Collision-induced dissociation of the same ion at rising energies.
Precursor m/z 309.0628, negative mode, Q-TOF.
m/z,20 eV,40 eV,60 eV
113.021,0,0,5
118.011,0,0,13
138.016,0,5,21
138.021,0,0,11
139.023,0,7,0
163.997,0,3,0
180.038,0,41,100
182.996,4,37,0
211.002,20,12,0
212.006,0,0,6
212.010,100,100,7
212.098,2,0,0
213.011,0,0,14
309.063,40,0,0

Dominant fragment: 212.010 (C8H4F2N3S-) at low energy, 180.038 (C8H4F2N3-) at high energy.
- Which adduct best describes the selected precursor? [M-H]-
- Can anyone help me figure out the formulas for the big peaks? 212.010 C8H4F2N3S-, 180.038 C8H4F2N3-
- Chemical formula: C13H12F2N4OS
- Structure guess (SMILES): CN1CCC(Sc2n[nH]c(-c3cc(F)cc(F)c3)n2)C1=O
